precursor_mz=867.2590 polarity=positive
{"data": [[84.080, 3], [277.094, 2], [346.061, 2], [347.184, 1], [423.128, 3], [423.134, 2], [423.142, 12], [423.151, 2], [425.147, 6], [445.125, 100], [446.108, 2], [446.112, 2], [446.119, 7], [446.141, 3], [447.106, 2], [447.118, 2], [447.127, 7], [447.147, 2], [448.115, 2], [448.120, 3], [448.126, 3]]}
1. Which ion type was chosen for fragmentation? [2M+Na]+
2. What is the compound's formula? C20H26N2O4S2
3. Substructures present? aniline nitrogen; sulfonamide; benzene ring; piperidine
4. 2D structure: c1cc(C)cc(C)c1S(=O)(=O)Nc1cc(S(=O)(=O)N2CCCCC2)ccc1C
5. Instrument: Bruker timsTOF Pro 2
6. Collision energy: 60 eV
7. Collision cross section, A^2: 285.1
